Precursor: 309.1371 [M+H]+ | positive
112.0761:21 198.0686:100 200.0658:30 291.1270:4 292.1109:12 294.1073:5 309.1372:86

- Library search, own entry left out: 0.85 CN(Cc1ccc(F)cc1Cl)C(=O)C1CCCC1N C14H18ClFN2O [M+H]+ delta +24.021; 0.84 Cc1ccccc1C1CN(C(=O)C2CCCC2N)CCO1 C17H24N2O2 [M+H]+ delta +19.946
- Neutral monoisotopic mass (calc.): 308.1292
- Which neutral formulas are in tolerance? C16H21ClN2O2 (+2.2 ppm), C11H21ClF4N2O (+6.4 ppm), C19H17FN2O (-8.7 ppm), C13H21FO7 (+8.7 ppm); 35 CHNOPSFCl formulas within 10 ppm
- Which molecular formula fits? C16H21ClN2O2
- Identify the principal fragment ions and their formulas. 292.1109 C16H19ClNO2+; 291.1270 C16H20ClN2O+; 198.0686 C10H13ClNO+; 112.0761 C6H10NO+
- Identify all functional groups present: amide; primary amine; benzene ring; morpholine; aryl chloride
- What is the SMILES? NC1CCCC1C(=O)N1CCOC(c2ccccc2Cl)C1
- Annotated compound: 2-[2-(2-chlorophenyl)morpholine-4-carbonyl]cyclopentan-1-amine
- MS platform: Bruker timsTOF Pro 2
- Which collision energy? 20 eV
- Collision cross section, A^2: 173.3
